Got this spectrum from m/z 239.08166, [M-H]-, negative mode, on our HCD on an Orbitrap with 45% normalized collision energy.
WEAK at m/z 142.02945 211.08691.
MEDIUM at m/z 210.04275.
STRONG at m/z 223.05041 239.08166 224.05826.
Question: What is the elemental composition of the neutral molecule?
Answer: C14H12N2O2
Question: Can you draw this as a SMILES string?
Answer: CC(C)c1nc2c([nH]1)C(=O)C(=O)c1ccccc1-2
